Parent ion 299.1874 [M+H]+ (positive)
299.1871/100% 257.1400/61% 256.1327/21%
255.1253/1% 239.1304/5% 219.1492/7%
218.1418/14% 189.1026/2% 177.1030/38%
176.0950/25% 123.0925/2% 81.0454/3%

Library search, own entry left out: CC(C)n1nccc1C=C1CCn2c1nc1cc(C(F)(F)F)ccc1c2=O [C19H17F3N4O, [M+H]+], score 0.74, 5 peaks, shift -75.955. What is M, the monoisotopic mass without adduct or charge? 298.1794. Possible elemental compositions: C17H22N4O (+2.6 ppm), C16H26O5 (+7.0 ppm), C13H28ClFN2O2 (-7.4 ppm), C14H26N4OS (-8.7 ppm); 17 CHNOPSFCl formulas within 10 ppm. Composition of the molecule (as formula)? C17H22N4O. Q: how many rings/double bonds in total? 9. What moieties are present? lactam, aniline nitrogen, benzene ring, pyrazole. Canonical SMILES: n1(C(C)C)nccc1CNc1ccc2c(c1)CCCC(=O)N2. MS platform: Bruker timsTOF Pro 2. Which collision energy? 20 eV. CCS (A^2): 180.7.
